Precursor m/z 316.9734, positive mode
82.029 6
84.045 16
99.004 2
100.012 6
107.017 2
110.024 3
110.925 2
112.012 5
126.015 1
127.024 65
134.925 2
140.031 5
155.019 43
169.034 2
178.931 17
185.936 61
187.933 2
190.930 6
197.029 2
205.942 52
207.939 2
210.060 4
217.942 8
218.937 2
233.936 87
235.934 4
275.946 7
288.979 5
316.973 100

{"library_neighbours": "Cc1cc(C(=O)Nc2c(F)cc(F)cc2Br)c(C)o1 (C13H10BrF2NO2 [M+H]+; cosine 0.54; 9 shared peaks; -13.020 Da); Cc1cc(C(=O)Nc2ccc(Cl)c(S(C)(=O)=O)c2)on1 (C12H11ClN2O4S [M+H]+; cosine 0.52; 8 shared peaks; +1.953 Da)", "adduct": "[M+H]+", "formula": "C11H7BrF2N2O2", "fragments": "233.936 C7H3BrF2NO+, 205.942 C6H3BrF2N+, 127.024 C6H3F2N+", "smiles": "Cc1cc(C(=O)Nc2cc(F)cc(F)c2Br)on1", "instrument": "Bruker timsTOF Pro 2", "collision_energy": "stepped 20/40/60 eV", "ccs": "162.4"}
